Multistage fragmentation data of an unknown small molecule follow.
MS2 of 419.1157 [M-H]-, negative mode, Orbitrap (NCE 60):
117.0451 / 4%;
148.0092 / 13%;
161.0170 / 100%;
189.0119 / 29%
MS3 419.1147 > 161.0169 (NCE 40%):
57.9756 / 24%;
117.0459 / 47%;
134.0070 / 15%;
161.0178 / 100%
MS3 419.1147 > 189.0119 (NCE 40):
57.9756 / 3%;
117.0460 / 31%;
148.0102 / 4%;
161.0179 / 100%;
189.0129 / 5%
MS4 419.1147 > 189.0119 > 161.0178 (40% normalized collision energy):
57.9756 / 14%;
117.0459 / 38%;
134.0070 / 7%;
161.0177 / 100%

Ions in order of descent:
C20H18F3N4OS- -(C12H13F3N2O)-> C8H5N2S-
C20H18F3N4OS- -(C11H13F3N2)-> C9H5N2OS- -(CO)-> C8H5N2S-
Provide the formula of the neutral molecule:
C20H19F3N4OS
Top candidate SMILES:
O=C(CSc1nc2ccccc2[nH]1)N1CCN(c2cccc(C(F)(F)F)c2)CC1
What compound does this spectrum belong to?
2-[(2-oxo-2-{4-[3-(trifluoromethyl)phenyl]-1-piperazinyl}ethyl)sulfanyl]-1H-benzimidazole
